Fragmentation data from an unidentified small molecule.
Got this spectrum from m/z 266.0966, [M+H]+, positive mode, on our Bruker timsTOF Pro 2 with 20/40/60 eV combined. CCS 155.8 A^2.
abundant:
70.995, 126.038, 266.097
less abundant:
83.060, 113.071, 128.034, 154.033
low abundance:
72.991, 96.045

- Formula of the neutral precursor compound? C12H15N3O2S
- Any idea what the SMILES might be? CCc1nc(Cc2nc(C3CCOC3)no2)cs1
- Structure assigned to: 5-[(2-ethyl-1,3-thiazol-4-yl)methyl]-3-(oxolan-3-yl)-1,2,4-oxadiazole
